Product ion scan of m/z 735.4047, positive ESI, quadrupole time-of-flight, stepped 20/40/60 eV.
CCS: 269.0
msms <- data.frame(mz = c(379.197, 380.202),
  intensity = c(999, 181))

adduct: [2M+Na]+
formula: C17H24N8O
